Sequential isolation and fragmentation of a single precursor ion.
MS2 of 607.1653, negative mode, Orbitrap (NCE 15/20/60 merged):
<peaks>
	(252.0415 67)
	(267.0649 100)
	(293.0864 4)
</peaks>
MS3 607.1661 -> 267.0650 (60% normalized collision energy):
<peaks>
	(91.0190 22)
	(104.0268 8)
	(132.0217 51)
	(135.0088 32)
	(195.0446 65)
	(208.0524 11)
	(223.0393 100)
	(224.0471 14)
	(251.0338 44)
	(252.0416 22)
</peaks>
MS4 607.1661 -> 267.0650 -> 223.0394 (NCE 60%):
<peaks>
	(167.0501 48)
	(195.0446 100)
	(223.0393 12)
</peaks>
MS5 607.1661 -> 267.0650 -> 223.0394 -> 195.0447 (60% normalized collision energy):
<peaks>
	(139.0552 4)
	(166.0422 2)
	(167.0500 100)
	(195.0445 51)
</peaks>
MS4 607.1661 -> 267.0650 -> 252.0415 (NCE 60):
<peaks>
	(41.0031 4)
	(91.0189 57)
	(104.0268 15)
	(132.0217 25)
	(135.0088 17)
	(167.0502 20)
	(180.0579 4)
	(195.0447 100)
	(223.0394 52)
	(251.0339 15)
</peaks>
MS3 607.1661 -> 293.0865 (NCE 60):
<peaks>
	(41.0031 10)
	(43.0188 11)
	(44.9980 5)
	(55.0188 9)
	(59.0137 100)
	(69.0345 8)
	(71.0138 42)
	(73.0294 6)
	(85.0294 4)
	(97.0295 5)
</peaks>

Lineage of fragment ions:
C28H31O15- -(C12H20O11)-> C16H11O4- -(C2H4O)-> C14H7O3- -(CO)-> C13H7O2-
C28H31O15- -(C12H20O11)-> C16H11O4- -(CH3)-> C15H8O4-
C28H31O15- -(C17H14O6)-> C11H17O9-
adduct	[M+HCOO]-
formula	C27H30O13
class	Isoflavonoids / Isoflavonoid O-glycosides
smiles	COc1ccc(-c2coc3cc(OC4OC(COC5OCC(O)(CO)C5O)C(O)C(O)C4O)ccc3c2=O)cc1
name	4'-Methoxy-7-[6-O-D-apio-beta-D-furanosyl-beta-D-glucopyranosyloxy]isoflavone
